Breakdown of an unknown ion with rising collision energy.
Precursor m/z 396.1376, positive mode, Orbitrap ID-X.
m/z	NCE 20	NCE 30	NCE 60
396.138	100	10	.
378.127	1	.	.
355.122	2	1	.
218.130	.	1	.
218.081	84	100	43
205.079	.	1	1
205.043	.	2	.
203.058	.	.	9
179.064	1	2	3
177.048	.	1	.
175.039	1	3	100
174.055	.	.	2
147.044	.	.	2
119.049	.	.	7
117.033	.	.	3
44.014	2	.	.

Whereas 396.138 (C21H22N3O3S+) is the most intense fragment under gentle conditions, 175.039 (C10H7O3+) prevails under harsh ones.
Determine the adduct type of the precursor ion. [M+H]+. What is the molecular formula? C21H21N3O3S. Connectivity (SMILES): COc1cccc2cc(C(=O)NCCn3nc(C)c(-c4ccsc4)c3C)oc12.
